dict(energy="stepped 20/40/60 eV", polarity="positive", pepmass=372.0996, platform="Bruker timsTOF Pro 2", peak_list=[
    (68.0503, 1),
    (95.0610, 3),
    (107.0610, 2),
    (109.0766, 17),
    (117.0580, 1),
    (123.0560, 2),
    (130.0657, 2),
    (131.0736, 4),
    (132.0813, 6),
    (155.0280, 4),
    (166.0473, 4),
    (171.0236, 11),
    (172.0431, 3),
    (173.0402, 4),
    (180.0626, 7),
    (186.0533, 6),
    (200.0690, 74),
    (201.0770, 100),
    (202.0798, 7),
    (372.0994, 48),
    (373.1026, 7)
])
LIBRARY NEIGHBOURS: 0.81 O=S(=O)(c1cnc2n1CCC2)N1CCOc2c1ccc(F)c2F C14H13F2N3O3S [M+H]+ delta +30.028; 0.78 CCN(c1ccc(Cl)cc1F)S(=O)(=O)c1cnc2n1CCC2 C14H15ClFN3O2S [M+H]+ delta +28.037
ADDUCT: [M+H]+
CANDIDATE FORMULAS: C12H22ClN3O6S (+1.5 ppm), C16H16F3N3O2S (+2.1 ppm), C16H19FNO6P (-2.9 ppm); 131 CHNOPSFCl formulas within 10 ppm
FORMULA: C16H16F3N3O2S
SMILES: c1(S(=O)(=O)N2CCCc3c2cccc3C(F)(F)F)cnc2n1CCC2
